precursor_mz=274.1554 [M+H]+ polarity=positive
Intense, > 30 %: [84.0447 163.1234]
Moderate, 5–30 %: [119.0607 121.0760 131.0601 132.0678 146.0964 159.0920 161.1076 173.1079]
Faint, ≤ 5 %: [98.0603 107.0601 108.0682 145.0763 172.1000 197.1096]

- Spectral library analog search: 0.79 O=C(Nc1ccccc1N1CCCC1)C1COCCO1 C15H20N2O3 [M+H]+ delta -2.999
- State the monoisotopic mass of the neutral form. 273.1477
- Formula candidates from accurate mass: C8H19N9S (-1.1 ppm), C15H19N3O2 (+1.5 ppm), C14H24ClNO2 (-5.2 ppm); 12 CHNOPSFCl formulas within 10 ppm
- What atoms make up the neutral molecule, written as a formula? C15H19N3O2
- Precursor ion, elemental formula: C15H20N3O2+
- Product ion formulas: 173.1079 C11H13N2+; 163.1234 C10H15N2+; 161.1076 C10H13N2+; 159.0920 C10H11N2+; 131.0601 C8H7N2+; 121.0760 C7H9N2+; 119.0607 C7H7N2+; 84.0447 C4H6NO+
- Any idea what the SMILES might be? O=C1CCC(C(=O)Nc2ccccc2N2CCCC2)N1
- Instrument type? Bruker timsTOF Pro 2
- Energy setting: 40 eV
- Collision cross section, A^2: 165.1
